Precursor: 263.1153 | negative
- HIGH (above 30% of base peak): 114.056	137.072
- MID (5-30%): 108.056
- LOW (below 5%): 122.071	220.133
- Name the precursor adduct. [M-H]-
- If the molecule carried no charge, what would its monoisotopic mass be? 264.1222
- Anyone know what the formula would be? C12H16N4O3
- Main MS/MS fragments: 114.056 C5H8NO2-; 108.056 C5H6N3-
- 2D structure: O=C(O)C1CCN(C(=O)Cn2cc(C3CC3)nn2)C1
- MS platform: Bruker timsTOF Pro 2
- Collision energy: 40 eV
- Collision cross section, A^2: 163.2
